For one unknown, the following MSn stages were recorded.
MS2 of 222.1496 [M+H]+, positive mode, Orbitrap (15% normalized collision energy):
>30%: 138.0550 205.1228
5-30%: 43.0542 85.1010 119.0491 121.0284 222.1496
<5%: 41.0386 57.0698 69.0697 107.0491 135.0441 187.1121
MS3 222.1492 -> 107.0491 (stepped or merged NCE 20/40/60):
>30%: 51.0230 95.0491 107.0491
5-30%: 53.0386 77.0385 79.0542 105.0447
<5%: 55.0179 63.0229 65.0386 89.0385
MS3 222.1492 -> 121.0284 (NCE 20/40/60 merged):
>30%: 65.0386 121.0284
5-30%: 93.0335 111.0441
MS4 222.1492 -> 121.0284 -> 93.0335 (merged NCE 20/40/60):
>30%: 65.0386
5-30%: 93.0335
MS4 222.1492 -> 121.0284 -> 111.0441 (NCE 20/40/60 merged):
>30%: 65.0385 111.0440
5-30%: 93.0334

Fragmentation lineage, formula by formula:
C13H20NO2+ -(C6H13NO)-> C7H7O+
C13H20NO2+ -(C6H15N)-> C7H5O2+ -(CO)-> C6H5O+
1. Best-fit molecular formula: C13H19NO2
2. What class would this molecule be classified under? Benzenoids > Phenol ethers
3. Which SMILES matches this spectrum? CCCCCCOc1ccccc1C(N)=O
4. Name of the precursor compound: exalamide
